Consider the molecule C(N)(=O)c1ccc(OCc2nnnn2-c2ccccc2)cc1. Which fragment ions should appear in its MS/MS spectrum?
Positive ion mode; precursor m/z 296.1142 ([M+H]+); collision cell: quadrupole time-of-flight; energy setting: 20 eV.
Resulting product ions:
# m/z	height (%)	ion
79.0555	11	C6H7+
103.0172	4	C7H3O+
104.0506	6	C7H6N+
107.0493	21	C7H7O+
120.0448	15	C7H6NO+
121.0289	17	C7H5O2+
131.0605	50
132.0671	35
133.0301	11	C8H5O2+
133.0751	4
138.0563	19	C7H8NO2+
150.0562	100	C8H8NO2+
182.0976	4
210.0930	9
253.0965	11
279.0878	33	C15H11N4O2+
Ion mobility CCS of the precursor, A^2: 176.4
